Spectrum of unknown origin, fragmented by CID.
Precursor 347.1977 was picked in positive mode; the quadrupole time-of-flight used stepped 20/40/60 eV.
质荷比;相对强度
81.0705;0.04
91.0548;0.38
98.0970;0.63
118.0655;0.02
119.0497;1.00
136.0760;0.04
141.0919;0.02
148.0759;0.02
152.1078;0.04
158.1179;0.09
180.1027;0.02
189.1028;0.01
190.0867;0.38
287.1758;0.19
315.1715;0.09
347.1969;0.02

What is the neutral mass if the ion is [M+H]+? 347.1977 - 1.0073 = 346.1904 Da.
Only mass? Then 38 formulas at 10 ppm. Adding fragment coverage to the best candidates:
C12H26N8O2S +1.4 ppm, 87%
C19H26N2O4 +3.4 ppm, 100%
C17H23FN6O -3.8 ppm, 93%
m/z 141.0919: C8H13O2+ (C19H26N2O4); unassigned (C17H23FN6O).
Top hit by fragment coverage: C19H26N2O4 [+3.4 ppm, RDBE 8]
Key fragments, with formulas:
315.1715 C18H23N2O3+, loss of methanol (CH4O)
287.1758 C17H23N2O2+, loss of C2H4O2
190.0867 C11H12NO2+, loss of C8H15NO2
158.1179 C8H16NO2+, loss of C11H11NO2
119.0497 C8H7O+, loss of C11H20N2O3
98.0970 C6H12N+, loss of C13H15NO4
91.0548 C7H7+, loss of C12H20N2O4
Pieces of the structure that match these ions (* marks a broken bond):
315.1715 *C(=O)C1(NC(=O)CCNC(=O)c2ccccc2C)CCCCC1
287.1758 *C1(NC(=O)CCNC(=O)c2ccccc2C)CCCCC1
190.0867 *C(=O)CCNC(=O)c1ccccc1C
158.1179 *NC1(C(=O)OC)CCCCC1
In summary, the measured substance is C(=O)(CCNC(=O)c1ccccc1C)NC1(C(=O)OC)CCCCC1, of composition C19H26N2O4.
